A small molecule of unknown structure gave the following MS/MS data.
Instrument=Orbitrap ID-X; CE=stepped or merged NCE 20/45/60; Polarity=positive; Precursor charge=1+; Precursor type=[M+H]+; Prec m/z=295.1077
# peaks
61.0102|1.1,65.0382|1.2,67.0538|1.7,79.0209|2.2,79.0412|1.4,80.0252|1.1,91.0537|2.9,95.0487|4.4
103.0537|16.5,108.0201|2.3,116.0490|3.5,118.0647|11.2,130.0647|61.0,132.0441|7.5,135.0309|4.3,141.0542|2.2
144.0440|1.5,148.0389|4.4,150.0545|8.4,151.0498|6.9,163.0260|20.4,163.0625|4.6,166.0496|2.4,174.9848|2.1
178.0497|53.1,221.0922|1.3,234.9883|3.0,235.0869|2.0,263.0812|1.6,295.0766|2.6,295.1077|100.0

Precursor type [M+H]+; M(neutral) = 295.1077 - 1.0073 = 294.1004 Da.
Formula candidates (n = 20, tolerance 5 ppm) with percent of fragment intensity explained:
C17H14N2O3 -0.1 ppm, 96%
C8H16FN6O3P -0.4 ppm, 90%
C15H16F2N2S +0.7 ppm, 76%
C10H14N8OS -2.4 ppm, 94%
C14H15FN2O4 -3.9 ppm, 96%
Coverage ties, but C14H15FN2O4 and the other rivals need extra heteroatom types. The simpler C17H14N2O3 is right (-0.1 ppm; RDBE 12).
Sub-formulas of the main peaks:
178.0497 C9H8NO3+, loss of C8H7N
163.0260 C8H5NO3+, loss of C9H10N
130.0647 C9H8N+, loss of C8H7NO3
118.0647 C8H8N+, loss of C9H7NO3
103.0537 C8H7+, loss of C9H8N2O3
Note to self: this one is COc1cc2c(cc1O)N=CC1Cc3ccccc3N1C2=O, C17H14N2O3.
